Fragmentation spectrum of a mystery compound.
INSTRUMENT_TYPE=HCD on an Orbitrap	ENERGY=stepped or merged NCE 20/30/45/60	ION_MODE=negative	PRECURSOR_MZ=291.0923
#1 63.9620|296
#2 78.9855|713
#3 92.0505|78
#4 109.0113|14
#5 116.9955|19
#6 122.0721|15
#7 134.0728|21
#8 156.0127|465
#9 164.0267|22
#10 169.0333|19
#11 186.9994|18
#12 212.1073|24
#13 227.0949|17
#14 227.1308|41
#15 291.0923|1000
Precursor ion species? [M-H]-
Molecular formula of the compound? C13H16N4O2S
Annotated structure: c1nc(S(C)(=O)=O)ccc1CNc1cc(CC)ncn1
